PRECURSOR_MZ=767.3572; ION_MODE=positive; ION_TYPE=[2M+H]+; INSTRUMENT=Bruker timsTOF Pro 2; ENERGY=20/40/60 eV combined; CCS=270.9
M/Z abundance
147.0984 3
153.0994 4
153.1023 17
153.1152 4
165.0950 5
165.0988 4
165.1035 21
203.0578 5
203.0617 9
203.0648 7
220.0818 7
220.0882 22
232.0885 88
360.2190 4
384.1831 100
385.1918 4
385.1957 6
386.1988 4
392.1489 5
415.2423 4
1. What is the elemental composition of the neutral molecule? C20H22FN5O2
2. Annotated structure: Cc1c(C(=O)NCC2CCCOC2c2cn[nH]c2)cnn1-c1ccc(F)cc1
